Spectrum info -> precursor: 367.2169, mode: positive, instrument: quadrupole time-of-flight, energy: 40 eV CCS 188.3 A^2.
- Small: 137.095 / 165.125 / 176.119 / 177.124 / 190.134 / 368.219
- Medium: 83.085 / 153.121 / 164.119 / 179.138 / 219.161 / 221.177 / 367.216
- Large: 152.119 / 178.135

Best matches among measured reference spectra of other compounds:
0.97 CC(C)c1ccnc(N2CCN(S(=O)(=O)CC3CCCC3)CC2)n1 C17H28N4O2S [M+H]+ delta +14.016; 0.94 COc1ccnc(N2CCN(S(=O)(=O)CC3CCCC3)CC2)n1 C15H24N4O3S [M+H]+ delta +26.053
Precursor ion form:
[M+H]+
Which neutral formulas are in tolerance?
C26H26N2 (+0.1 ppm), C18H30N4O2S (+1.8 ppm), C16H35N2O3PS (-2.7 ppm), C16H29F3N4S (+8.5 ppm); 38 CHNOPSFCl formulas within 10 ppm
Anyone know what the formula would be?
C18H30N4O2S
Substructures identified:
sulfonamide; piperazine; pyrimidine
Deduced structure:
CC(C)c1cc(C)nc(N2CCN(S(=O)(=O)CC3CCCC3)CC2)n1
